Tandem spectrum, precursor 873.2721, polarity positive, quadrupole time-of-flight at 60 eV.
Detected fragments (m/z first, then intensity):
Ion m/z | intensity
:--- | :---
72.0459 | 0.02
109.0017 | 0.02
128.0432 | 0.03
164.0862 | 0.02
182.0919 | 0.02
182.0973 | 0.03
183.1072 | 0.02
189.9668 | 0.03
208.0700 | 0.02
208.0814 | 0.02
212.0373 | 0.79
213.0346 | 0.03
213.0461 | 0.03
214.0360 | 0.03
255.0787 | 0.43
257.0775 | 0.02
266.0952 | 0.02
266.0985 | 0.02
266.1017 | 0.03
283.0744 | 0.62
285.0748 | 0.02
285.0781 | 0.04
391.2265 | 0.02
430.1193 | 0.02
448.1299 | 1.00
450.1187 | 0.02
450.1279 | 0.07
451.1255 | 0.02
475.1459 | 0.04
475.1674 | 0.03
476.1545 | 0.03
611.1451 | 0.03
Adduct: [2M+Na]+. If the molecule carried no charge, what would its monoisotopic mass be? 425.1409. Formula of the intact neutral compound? C22H23N3O4S. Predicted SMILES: CN(CC(=O)Nc1cccc2ccccc12)C(=O)c1cccc(S(=O)(=O)N(C)C)c1. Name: 2-{1-[3-(dimethylsulfamoyl)phenyl]-N-methylformamido}-N-(naphthalen-1-yl)acetamide.
